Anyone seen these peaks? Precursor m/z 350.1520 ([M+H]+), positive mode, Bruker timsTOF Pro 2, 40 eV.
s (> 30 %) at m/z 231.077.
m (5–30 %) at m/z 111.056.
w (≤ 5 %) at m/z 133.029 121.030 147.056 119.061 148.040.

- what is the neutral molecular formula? C17H20FN3O4
- Annotation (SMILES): CCc1nc(COc2ccc(C(=O)N3CC(F)CC3CO)cc2)no1
- Name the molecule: [(2S,4S)-1-{4-[(5-ethyl-1,2,4-oxadiazol-3-yl)methoxy]benzoyl}-4-fluoropyrrolidin-2-yl]methanol
